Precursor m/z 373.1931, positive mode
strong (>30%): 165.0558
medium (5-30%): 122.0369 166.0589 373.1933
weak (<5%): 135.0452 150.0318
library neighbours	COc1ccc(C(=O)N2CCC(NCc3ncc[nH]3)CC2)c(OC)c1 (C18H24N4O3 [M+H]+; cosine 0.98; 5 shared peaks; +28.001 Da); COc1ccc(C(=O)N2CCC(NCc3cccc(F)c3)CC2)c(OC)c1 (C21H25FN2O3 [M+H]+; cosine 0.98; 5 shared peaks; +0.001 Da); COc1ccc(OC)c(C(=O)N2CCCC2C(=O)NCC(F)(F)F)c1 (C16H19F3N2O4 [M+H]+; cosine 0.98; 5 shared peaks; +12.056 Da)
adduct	[M+H]+
formula	C21H25FN2O3
fragments	165.0558 C9H9O3+
smiles	COc1ccc(C(=O)N2CCC(NCc3ccccc3F)CC2)c(OC)c1
instrument	Bruker timsTOF Pro 2
collision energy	20/40/60 eV combined
ccs	185.1
